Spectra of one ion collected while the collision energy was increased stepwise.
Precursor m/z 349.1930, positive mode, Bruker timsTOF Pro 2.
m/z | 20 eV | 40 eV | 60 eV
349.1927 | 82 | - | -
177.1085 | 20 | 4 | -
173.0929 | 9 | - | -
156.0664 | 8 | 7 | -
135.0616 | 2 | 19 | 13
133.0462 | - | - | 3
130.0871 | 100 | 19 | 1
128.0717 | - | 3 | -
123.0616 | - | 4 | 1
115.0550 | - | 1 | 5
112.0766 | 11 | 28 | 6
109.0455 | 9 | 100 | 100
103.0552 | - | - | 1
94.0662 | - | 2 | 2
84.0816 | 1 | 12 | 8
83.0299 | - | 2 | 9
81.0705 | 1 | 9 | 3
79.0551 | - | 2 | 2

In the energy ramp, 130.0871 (C6H12NO2+) starts as the base peak and 109.0455 (C7H6F+) ends as it.
1. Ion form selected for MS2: [M+H]+
2. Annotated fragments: 177.1085 C12H14F+; 135.0616 C9H8F+; 130.0871 C6H12NO2+; 112.0766 C6H10NO+; 109.0455 C7H6F+; 84.0816 C5H10N+
3. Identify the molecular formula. C19H25FN2O3
4. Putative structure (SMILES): O=C(O)C1CCN(C(=O)NC(c2cccc(F)c2)C2CCCC2)CC1
